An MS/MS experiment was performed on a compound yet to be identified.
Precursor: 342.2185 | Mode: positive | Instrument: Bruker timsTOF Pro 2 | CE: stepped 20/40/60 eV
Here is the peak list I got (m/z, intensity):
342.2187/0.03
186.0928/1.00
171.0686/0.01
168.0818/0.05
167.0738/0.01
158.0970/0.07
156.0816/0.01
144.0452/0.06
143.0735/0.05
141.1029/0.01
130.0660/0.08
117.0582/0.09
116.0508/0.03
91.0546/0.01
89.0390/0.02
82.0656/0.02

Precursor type [M+H]+; M(neutral) = 342.2185 - 1.0073 = 341.2112 Da.
Entry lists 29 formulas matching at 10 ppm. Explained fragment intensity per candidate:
C13H27N9S +0.6 ppm, 90%
C20H27N3O2 +2.6 ppm, 100%
C10H28FN9OS -2.7 ppm, 80%
C10H25F2N9O2 +3.8 ppm, 84%
C15H28ClN7 +5.1 ppm, 81%
Assigned: C20H27N3O2; ppm error +2.6; rings + double bonds 9.
So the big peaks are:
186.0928 C12H12NO+, loss of C8H16N2O
168.0818 C12H10N+, loss of C8H18N2O2
158.0970 C11H12N+, loss of C9H16N2O2
144.0452 C9H6NO+, loss of C11H22N2O
143.0735 C10H9N+, loss of C10H19N2O2
130.0660 C9H8N+, loss of C11H20N2O2
117.0582 C8H7N+, loss of C12H21N2O2
Here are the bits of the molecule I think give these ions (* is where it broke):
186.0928 *C(=O)c1cc2ccccc2n1CCC
158.0970 *c1cc2ccccc2n1CCC
144.0452 *C(=O)c1cc2ccccc2n1*
143.0735 *CCn1c(*)cc2ccccc21
Solution: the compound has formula C20H27N3O2 and SMILES c1c(C(=O)N(C)CC2CCN(C(C)=O)C2)n(CCC)c2ccccc12.
